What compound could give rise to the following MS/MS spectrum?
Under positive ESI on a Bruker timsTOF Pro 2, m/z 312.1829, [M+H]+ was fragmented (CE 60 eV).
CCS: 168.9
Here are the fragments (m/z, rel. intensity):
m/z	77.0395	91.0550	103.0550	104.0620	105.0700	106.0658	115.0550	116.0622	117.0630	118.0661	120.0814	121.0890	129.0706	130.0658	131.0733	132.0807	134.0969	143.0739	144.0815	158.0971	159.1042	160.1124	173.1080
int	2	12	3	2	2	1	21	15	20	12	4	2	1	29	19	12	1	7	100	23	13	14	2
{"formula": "C17H21N5O", "smiles": "CN(C)c1ccc(C2(C(=O)N3CC(n4cncn4)C3)CC2)cc1"}
